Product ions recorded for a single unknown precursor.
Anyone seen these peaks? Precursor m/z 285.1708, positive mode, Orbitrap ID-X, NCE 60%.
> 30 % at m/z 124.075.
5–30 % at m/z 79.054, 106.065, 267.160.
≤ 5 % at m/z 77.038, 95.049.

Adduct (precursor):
[M+H]+
Top-ranked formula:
C16H20N4O
SMILES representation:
n1[nH]c(C2CCCC2)cc1NC(=O)c1cc(CC)ccn1
